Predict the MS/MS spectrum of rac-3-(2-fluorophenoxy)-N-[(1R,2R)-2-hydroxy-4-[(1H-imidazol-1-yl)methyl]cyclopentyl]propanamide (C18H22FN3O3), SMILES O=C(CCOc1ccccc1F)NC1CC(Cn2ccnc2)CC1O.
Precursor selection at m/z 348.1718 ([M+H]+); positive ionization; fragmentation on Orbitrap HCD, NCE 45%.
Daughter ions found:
55.018|4
69.044|33
72.044|3
79.054|13
96.080|100
97.064|10
114.091|12
125.039|13
167.050|16
